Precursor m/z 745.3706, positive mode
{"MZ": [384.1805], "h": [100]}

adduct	[2M+Na]+
formula	C21H23N5O
instrument	Bruker timsTOF Pro 2
collision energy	40 eV
ccs	283.1
